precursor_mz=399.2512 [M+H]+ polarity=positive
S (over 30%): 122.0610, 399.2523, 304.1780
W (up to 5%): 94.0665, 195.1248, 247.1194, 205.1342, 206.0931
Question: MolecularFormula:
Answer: C21H30N6O2
Question: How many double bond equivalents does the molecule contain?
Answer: 10
Question: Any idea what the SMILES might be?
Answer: Cc1ccc(C(=O)N2CCCC(n3ncc(N4CCN(C)CC4)cc3=O)C2)n1C
Question: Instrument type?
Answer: Bruker timsTOF Pro 2
Question: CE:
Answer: stepped 20/40/60 eV
Question: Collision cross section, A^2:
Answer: 203.2
